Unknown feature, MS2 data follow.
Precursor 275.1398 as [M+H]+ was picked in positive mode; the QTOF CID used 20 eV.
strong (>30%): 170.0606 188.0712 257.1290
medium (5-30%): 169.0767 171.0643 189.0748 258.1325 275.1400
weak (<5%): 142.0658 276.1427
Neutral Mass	274.1317
Fragments	257.1290 C15H17N2O2+, 170.0606 C11H8NO+, 169.0767 C11H9N2+
Neutral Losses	H2O (water) to 257.1290
Formula	C15H18N2O3
Smiles	Cc1ccc2cccc(C(=O)NC(C)(CO)CO)c2n1
